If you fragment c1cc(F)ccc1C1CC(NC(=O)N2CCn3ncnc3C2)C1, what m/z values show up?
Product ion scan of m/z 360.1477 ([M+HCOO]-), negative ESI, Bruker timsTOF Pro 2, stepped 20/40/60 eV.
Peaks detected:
123.068   100 = C5H7N4-; 314.145   42 = C16H17FN5O-; 81.034   24 = C5H5O-; 121.055   3
